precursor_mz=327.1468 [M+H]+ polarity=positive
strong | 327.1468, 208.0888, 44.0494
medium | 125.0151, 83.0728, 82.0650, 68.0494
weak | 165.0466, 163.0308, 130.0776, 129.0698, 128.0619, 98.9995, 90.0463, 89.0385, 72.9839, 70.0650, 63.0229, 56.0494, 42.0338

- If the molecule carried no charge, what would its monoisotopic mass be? 326.1397
- Candidate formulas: C16H23ClN2O3 (-0.6 ppm), C11H24Cl2N6O (+2.0 ppm), C9H20ClFN8O2 (+4.1 ppm), C16H26Cl2F2 (+4.8 ppm); 19 CHNOPSFCl formulas within 5 ppm
- Anyone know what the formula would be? C16H23ClN2O3
- Major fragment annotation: 208.0888 C12H15ClN+, 125.0151 C7H6Cl+, 83.0728 C5H9N+, 68.0494 C4H6N+, 44.0494 C2H6N+
- Index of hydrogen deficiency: 6
- Connectivity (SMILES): COC(=O)NCCOC(c1cccc(Cl)c1)C1CCCNC1
- Instrument: Orbitrap ID-X, MSn scans merged into one pseudo-MS2
- Which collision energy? stepped or merged NCE 20/30/40/60
